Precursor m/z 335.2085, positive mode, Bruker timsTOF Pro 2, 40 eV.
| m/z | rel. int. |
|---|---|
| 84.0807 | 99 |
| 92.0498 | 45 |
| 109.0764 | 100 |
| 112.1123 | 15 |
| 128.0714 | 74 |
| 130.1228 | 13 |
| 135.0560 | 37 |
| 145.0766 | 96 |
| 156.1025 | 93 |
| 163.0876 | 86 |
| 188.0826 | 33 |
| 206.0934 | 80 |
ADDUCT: [M+H]+
NEUTRAL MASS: 334.2005
FORMULA: C17H26N4O3
RDBE: 7
SMILES: CCOC1CCCN(C(=O)NCCC(=O)Nc2ccc(C)cn2)C1
